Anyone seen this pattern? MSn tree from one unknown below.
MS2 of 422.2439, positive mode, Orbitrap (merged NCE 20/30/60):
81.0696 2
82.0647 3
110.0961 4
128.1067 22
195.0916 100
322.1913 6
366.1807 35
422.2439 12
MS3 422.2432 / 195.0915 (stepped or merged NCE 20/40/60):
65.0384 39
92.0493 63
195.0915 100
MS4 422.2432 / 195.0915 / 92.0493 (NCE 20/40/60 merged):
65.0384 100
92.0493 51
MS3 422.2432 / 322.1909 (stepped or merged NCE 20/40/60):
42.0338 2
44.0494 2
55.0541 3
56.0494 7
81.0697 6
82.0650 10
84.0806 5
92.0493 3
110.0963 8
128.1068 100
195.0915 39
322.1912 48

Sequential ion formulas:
C25H32N3O3+, minus C12H21NO3 gives C13H11N2+, minus C7H5N gives C6H6N+
C25H32N3O3+, minus C5H8O2 gives C20H24N3O+
Adduct	[M+H]+
Formula	C25H31N3O3
Smiles	CC(C)(C)OC(=O)N1CCC(C(CO)n2c(-c3ccccc3)nc3ccccc32)CC1
